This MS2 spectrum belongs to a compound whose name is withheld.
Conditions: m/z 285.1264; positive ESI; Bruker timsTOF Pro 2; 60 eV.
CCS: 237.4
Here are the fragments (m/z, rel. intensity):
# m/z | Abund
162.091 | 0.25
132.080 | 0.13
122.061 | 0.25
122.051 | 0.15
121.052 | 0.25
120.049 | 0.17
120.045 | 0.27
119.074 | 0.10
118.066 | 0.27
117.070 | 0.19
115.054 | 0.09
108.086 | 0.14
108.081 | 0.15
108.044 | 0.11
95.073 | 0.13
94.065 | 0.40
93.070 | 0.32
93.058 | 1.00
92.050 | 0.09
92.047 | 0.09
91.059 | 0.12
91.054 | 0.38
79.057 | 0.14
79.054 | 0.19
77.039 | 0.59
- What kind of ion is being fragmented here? [M+H]+
- Molecular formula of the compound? C13H20N2O3S
- Top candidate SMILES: Cc1cc(C(=O)NCCS(C)(=O)=O)c(C)n1C1CC1
